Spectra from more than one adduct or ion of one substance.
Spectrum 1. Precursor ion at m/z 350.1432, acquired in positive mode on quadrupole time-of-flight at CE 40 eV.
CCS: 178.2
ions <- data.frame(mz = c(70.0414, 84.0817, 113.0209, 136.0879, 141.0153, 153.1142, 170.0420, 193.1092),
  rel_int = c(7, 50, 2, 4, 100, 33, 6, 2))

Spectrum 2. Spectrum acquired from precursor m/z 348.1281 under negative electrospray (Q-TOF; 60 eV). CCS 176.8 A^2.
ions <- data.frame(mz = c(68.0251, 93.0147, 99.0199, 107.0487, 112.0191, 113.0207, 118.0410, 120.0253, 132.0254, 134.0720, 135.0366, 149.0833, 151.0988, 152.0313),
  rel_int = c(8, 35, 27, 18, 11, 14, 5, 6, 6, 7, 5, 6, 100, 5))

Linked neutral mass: 349.1359 from 350.1432 as [M+H]+; 349.1354 from 348.1281 as [M-H]-
Question: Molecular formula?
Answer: C16H17F2N5O2
Question: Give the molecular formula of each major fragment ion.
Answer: from the [M-H]- precursor, 151.0988 C7H11N4-; 113.0207 C6H3F2-; 107.0487 C7H7O-; 99.0199 C3H3N2O2-; 93.0147 C6H2F-
Question: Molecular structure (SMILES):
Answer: O=C(NCC(=O)N1CCCCC1c1nc[nH]n1)c1ccc(F)cc1F
